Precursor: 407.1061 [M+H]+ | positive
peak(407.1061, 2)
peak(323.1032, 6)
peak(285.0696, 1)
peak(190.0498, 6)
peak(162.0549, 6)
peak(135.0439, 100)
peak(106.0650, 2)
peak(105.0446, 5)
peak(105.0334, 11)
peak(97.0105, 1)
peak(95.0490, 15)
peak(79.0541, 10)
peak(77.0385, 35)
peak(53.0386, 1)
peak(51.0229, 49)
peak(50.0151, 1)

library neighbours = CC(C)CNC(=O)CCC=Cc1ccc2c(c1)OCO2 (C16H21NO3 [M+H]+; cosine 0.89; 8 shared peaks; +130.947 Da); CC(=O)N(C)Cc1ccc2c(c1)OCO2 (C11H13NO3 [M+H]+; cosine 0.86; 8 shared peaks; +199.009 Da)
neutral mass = 406.0987
candidate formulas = C22H18N2O4S (+0.2 ppm), C24H19ClO4 (+4.0 ppm), C21H23ClO4S (-4.3 ppm); 112 CHNOPSFCl formulas within 5 ppm
formula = C22H18N2O4S
rdbe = 15
name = 4-[(2H-1,3-BENZODIOXOL-5-YL)METHYL]-1-PHENYL-3-(THIOPHEN-2-YL)PIPERAZINE-2,5-DIONE
smiles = O=C1C(c2cccs2)N(Cc2ccc3c(c2)OCO3)C(=O)CN1c1ccccc1
instrument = Orbitrap ID-X, MSn scans merged into one pseudo-MS2
collision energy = merged NCE 15/20/40/60
